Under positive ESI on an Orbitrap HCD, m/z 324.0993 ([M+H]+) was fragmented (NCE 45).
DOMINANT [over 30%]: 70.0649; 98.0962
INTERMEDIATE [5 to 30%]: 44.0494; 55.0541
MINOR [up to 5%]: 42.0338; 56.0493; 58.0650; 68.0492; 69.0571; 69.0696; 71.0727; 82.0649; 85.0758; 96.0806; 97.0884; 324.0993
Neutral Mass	323.0915
Formula	C12H16F3N3O2S
Fragments	98.0962 C6H12N+, 70.0649 C4H8N+, 55.0541 C4H7+
Name	N-(1-methylpiperidin-4-yl)-2-(trifluoromethyl)pyridine-3-sulfonamide
Smiles	CN1CCC(NS(=O)(=O)c2cccnc2C(F)(F)F)CC1
